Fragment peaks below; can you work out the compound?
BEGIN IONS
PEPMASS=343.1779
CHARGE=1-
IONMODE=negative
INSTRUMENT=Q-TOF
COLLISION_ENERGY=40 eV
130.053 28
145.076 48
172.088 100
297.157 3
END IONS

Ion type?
[M+HCOO]-
Q: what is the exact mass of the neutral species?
298.1794
Can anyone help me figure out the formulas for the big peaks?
172.088 C10H10N3-; 145.076 C9H9N2-
Write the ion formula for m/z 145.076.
C9H9N2-
Formula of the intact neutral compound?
C17H22N4O
What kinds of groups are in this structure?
urea, benzene ring, pyrazole
Structure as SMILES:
c1ccccc1-n1ncc(NC(=O)NCC2(C)CCC2)c1C
